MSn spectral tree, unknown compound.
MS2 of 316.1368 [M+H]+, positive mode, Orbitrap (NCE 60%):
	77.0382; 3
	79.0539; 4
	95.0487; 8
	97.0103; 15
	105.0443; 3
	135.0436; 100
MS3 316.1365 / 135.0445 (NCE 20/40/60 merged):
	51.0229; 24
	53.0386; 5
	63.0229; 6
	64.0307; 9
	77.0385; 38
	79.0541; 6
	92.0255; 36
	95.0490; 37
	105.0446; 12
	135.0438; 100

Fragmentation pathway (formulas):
C18H22NO2S+, minus C10H15NS gives C8H7O2+
Question: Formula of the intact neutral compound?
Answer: C18H21NO2S
Question: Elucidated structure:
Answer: C1CCCC1(CNC(=O)c1ccccc1OC)c1ccsc1
